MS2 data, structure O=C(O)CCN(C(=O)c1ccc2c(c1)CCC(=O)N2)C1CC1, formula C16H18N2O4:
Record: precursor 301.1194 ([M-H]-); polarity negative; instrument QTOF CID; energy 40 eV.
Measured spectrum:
146.0613 ... 100
174.0561 ... 5
202.0875 ... 7
229.0996 ... 12
Ion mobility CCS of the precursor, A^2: 173.6
